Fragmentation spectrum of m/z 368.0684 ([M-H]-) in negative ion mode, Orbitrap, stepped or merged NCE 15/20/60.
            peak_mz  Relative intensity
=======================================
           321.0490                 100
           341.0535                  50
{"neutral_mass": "369.0759", "candidate_formulas": "C16H14F3N3O2S (-0.6 ppm), C8H18F3N5O4S2 (+1.2 ppm), C22H7N7 (-1.7 ppm); 70 CHNOPSFCl formulas within 5 ppm", "formula": "C16H14F3N3O2S", "groups": "amide; nitrile; thioether; pyridine; furan; trifluoromethyl", "smiles": "CCCNC(=O)CSc1nc(-c2ccco2)cc(C(F)(F)F)c1C#N"}
